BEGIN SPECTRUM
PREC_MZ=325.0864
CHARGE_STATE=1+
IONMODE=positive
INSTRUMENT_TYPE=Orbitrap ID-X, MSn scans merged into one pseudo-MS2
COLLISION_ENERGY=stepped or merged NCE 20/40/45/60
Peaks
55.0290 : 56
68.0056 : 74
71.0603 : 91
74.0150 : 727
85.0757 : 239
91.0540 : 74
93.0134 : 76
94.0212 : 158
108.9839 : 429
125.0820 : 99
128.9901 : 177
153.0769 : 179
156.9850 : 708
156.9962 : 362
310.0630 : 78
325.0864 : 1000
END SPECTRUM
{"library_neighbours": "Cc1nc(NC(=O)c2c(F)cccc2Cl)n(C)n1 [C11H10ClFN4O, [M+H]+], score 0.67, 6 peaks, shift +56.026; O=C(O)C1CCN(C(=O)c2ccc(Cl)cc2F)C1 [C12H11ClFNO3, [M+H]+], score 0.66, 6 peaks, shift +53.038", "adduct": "[M+H]+", "neutral_mass": "324.0789", "candidate_formulas": "C11H17FN2O6S (0.0 ppm), C14H14ClFN4O2 (+0.6 ppm), C9H19F3N2O3S2 (+0.6 ppm), C12H10F2N6O3 (+2.7 ppm), C8H18F2N2O7S (-3.6 ppm); 42 CHNOPSFCl formulas within 5 ppm", "formula": "C14H14ClFN4O2", "rdbe": "9", "groups": "amide; methoxy; benzene ring; pyrimidine; aryl fluoride; aryl chloride", "smiles": "COc1ncc(NC(=O)c2ccc(F)cc2Cl)c(N(C)C)n1"}
